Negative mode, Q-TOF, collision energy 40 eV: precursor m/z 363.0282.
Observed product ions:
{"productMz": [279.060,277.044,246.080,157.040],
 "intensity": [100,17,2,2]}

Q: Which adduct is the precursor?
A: [M-H]-
Q: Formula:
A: C16H13FN2O3S2
Q: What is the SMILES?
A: O=c1[nH]c(Cc2ccccc2F)nc2sc3c(c12)CCS(=O)(=O)C3
